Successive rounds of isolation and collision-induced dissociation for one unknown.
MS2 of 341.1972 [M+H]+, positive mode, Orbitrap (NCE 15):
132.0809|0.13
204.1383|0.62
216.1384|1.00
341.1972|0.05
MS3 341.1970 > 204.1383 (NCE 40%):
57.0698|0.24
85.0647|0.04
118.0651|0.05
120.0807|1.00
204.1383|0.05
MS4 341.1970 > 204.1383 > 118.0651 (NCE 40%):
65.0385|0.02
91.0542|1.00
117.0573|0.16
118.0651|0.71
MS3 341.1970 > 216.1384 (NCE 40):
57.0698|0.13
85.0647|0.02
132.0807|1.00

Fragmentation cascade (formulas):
C19H25N4O2+ -(C6H7N3O)-> C13H18NO+ -(C5H10O)-> C8H8N+
C19H25N4O2+ -(C5H7N3O)-> C14H18NO+
{"formula": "C19H24N4O2", "smiles": "CC(C)CC(=O)N1CCc2cc(CNC(=O)c3ccnn3C)ccc21", "name": "1-METHYL-N-{[1-(3-METHYLBUTANOYL)-2,3-DIHYDRO-1H-INDOL-5-YL]METHYL}-1H-PYRAZOLE-5-CARBOXAMIDE"}
